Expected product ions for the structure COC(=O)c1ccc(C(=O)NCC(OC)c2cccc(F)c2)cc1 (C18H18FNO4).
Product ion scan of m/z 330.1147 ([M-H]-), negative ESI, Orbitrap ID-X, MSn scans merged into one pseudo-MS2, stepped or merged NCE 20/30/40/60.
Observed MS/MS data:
| m/z | rel. int. | ion |
|---|---|---|
| 298.0883 | 999 | C17H13FNO3- |
| 330.1152 | 487 | C18H17FNO4- |
| 134.0411 | 457 | C8H5FN- |
| 121.0294 | 328 | C7H5O2- |
| 120.0216 | 131 | C7H4O2- |
| 95.0303 | 126 | C6H4F- |
| 137.0405 | 103 | C8H6FO- |
| 75.0239 | 69 | C6H3- |
| 114.0350 | 53 | C8H4N- |
| 64.0192 | 51 |  |
| 41.9982 | 51 | CNO- |
| 271.0774 | 42 | C16H12FO3- |
| 41.0031 | 39 | C2HO- |
| 178.0506 | 37 | C9H8NO3- |
| 135.0252 | 20 | C8H4FO- |
